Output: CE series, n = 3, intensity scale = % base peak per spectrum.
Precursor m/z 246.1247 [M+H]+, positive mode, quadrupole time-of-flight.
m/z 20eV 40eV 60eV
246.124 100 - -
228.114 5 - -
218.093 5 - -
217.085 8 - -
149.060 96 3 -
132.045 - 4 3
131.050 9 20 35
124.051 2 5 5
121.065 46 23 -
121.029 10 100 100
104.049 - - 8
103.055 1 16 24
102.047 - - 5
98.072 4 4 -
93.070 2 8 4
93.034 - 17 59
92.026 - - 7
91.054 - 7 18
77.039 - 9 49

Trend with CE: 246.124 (C13H16N3O2+) dominant early, 121.029 (C7H5O2+) dominant late.
{"fragments": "149.060 C9H9O2+, 131.050 C9H7O+, 121.065 C8H9O+, 121.029 C7H5O2+, 103.055 C8H7+, 93.034 C6H5O+, 91.054 C7H7+, 77.039 C6H5+", "formula": "C13H15N3O2", "name": "2-ethoxy-N-(1-methyl-1H-pyrazol-4-yl)benzamide", "smiles": "c1c(NC(=O)c2ccccc2OCC)cnn1C"}
